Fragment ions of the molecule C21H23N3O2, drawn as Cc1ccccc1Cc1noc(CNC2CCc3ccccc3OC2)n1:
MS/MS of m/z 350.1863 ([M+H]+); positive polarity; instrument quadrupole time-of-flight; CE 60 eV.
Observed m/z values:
77.039 8 C6H5+
79.055 5 C6H7+
91.055 100 C7H7+
103.055 4 C8H7+
105.070 15 C8H9+
107.050 24 C7H7O+
115.054 18 C9H7+
117.070 31 C9H9+
119.050 4 C8H7O+
119.086 9 C9H11+
120.082 6 C8H10N+
127.055 14 C10H7+
131.050 3 C9H7O+
145.065 13 C10H9O+
146.063 4
147.081 13 C10H11O+
160.076 6 C10H10NO+
161.083 6 C10H11NO+
176.108 3 C11H14NO+
Collision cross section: 186.3
